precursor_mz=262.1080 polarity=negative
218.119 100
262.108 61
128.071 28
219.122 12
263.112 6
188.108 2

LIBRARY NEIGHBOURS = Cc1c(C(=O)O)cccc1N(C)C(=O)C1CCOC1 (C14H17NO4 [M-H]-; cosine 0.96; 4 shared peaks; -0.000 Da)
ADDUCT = [M-H]-
FORMULA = C14H17NO4
PRECURSOR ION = C14H16NO4-
FRAGMENTS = 218.119 C13H16NO2-, 128.071 C6H10NO2-
SMILES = c1cc(CNC(=O)C2CCCOC2)cc(C(=O)O)c1
INSTRUMENT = Bruker timsTOF Pro 2
COLLISION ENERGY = 20 eV
CCS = 171.3
